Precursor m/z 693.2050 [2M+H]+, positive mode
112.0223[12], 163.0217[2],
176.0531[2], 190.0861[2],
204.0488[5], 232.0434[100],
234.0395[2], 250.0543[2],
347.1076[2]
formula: C17H18N2O4S
fragments: 232.0434 C12H10NO2S+; 204.0488 C11H10NOS+; 112.0223 C5H6NS+
smiles: Cc1nc(COc2cccc(C(=O)N3CCCC3C(=O)O)c2)cs1
name: (2R)-1-{3-[(2-methyl-1,3-thiazol-4-yl)methoxy]benzoyl}pyrrolidine-2-carboxylic acid
instrument: Bruker timsTOF Pro 2
collision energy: 60 eV
ccs: 256.7
